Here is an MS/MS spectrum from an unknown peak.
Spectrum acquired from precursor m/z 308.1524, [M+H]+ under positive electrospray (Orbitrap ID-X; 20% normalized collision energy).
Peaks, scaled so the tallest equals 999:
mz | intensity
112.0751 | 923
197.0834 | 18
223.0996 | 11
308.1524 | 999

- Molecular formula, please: C16H22ClN3O
- Compound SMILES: O=C(NCCN1CCN(c2ccc(Cl)cc2)CC1)C1CC1
